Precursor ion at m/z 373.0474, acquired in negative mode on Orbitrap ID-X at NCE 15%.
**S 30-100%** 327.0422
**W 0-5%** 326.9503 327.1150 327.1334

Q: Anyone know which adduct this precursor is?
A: [M+HCOO]-
Q: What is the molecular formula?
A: C13H14Cl2N4O2
Q: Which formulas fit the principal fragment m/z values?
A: 327.0422 C13H13Cl2N4O2-
Q: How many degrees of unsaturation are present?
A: 8
Q: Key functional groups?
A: amide; alcohol; benzene ring; aryl chloride
Q: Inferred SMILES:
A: CC(NC(=O)Cn1cc(CO)nn1)c1ccc(Cl)cc1Cl
